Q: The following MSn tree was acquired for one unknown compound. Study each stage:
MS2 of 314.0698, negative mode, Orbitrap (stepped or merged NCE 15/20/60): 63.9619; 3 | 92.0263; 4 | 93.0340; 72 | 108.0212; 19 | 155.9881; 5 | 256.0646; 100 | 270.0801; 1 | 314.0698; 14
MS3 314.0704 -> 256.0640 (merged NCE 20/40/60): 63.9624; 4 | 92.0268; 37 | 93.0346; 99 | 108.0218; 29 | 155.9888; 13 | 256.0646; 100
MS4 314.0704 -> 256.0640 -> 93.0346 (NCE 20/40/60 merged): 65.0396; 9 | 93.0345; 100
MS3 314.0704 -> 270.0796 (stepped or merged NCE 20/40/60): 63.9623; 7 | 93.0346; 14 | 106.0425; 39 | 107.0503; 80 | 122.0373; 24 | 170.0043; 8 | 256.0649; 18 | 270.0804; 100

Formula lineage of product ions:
C13H16NO6S- -(C2H2O2)-> C11H14NO4S- -(C5H9NO3S)-> C6H5O-
C13H16NO6S- -(CO2)-> C12H16NO4S-
- Adduct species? [M-H]-
- So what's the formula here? C13H17NO6S
- Tentative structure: CC1(NS(=O)(=O)c2ccc(OCC(=O)O)cc2)CCOC1
